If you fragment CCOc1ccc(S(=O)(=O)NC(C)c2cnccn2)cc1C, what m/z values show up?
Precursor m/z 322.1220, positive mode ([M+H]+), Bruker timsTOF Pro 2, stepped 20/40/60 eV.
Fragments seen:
m/z=77.0386; rel=15
m/z=79.0292; rel=5
m/z=79.0543; rel=14
m/z=80.0495; rel=3
m/z=91.0547; rel=41
m/z=105.0340; rel=4
m/z=105.0705; rel=8
m/z=106.0430; rel=11
m/z=107.0609; rel=100
m/z=115.0548; rel=7
m/z=123.0445; rel=13
m/z=135.0809; rel=25
m/z=151.0760; rel=9
m/z=163.0871; rel=9
m/z=186.0338; rel=3
m/z=199.0428; rel=69
m/z=201.0401; rel=5
m/z=216.0692; rel=8
m/z=304.1123; rel=3
m/z=322.1228; rel=10
